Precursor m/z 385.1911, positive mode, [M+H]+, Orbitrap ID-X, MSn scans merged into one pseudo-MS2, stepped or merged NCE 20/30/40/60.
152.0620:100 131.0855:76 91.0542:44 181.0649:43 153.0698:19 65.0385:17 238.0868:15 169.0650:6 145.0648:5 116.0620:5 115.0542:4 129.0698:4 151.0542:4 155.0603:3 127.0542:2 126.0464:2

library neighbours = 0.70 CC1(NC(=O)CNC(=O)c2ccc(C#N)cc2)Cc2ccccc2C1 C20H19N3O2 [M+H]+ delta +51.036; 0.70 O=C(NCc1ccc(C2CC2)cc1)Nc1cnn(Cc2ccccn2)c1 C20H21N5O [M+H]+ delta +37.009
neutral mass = 384.1838
formula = C25H24N2O2
fragments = 181.0649 C13H9O+; 153.0698 C12H9+; 152.0620 C12H8+; 131.0855 C10H11+; 91.0542 C7H7+
groups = amide; benzene ring
smiles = O=C(CNC(=O)c1ccc(-c2ccccc2)cc1)NC1CCCc2ccccc21
